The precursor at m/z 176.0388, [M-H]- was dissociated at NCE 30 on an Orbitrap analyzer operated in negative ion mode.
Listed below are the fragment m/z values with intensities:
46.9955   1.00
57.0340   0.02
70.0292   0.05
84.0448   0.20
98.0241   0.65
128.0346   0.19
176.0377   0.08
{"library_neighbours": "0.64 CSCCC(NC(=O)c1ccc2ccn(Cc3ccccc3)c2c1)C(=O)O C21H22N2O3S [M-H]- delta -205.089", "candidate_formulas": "C6H11NO3S (+0.6 ppm), C4H5F2N5O (-0.8 ppm), C6H9ClFN3 (-4.7 ppm)", "formula": "C6H11NO3S", "precursor_ion": "C6H10NO3S-", "smiles": "CSCCC(NC=O)C(=O)O", "name": "N-formyl-L-methionine"}
